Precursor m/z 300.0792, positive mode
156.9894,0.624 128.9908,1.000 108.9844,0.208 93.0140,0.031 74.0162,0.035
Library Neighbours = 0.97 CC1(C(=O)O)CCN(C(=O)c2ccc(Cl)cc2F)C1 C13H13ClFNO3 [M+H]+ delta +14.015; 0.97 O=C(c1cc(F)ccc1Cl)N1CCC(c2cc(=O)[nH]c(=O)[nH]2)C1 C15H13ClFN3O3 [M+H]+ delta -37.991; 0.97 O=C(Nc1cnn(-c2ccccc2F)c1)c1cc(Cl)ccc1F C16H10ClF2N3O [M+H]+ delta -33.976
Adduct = [M+H]+
Neutral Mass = 299.0724
Candidate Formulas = C13H15FNO4P (-1.2 ppm), C14H15ClFNO3 (-1.8 ppm), C8H15F5NO3P (+3.2 ppm), C15H10F5N (-4.7 ppm), C11H16ClF2NO4 (-5.6 ppm); 49 CHNOPSFCl formulas within 10 ppm
Formula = C14H15ClFNO3
Fragments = 128.9908 C6H3ClF+; 108.9844 C6H2Cl+; 93.0140 C6H2F+
Smiles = O=C(NC1(C(=O)O)CCCCC1)c1cccc(F)c1Cl
Name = 1-(2-chloro-3-fluorobenzamido)cyclohexane-1-carboxylic acid
Instrument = Bruker timsTOF Pro 2
Collision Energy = 60 eV
Ccs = 159.1
